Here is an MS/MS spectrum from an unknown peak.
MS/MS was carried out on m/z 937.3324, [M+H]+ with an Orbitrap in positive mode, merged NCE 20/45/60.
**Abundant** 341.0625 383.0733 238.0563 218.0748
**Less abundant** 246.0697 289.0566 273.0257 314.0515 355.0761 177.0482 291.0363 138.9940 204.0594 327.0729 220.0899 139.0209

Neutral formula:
C48H54Cl2N10O2S2
Connectivity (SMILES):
c1(Cl)ccc(C2=NC(CC(=O)NCCCCCCCCCCNC(=O)CC3N=C(c4ccc(Cl)cc4)c4c(sc(C)c4C)-n4c(C)nnc43)c3nnc(C)n3-c3sc(C)c(C)c32)cc1
